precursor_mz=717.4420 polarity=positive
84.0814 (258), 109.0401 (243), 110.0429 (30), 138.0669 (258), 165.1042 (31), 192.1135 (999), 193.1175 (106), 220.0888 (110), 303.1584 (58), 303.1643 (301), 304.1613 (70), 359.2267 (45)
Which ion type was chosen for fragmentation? [2M+H]+
Elemental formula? C20H27FN4O
Diagnostic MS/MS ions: 84.0814 = tetrahydropyridinium (piperidine type)
Which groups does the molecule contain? amide, aniline nitrogen, benzene ring, piperidine, pyrazole, aryl fluoride
Candidate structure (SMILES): Cc1cc(C(=O)N2CCC(Nc3ccccc3F)CC2)nn1C(C)(C)C
Instrument: Bruker timsTOF Pro 2
CE: 60 eV
